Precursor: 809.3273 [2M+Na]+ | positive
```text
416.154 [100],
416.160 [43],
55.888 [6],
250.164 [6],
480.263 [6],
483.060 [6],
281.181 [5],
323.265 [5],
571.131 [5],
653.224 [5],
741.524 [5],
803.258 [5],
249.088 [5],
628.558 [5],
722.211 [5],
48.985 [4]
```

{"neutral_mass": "393.1689", "formula": "C22H23N3O4", "instrument": "Bruker timsTOF Pro 2", "collision_energy": "20 eV", "ccs": "252.3"}
